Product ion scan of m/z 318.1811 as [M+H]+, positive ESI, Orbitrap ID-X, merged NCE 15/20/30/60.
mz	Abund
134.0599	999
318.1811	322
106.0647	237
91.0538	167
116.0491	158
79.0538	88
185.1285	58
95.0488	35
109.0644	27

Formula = C17H23N3O3
Fragments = 185.1285 C9H17N2O2+; 134.0599 C8H8NO+; 116.0491 C8H6N+; 106.0647 C7H8N+; 95.0488 C6H7O+; 91.0538 C7H7+; 79.0538 C6H7+
Groups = amide, aniline nitrogen, benzene ring, piperazine
Smiles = CNc1ccccc1C(=O)N1CCN(C(=O)C2CCCO2)CC1
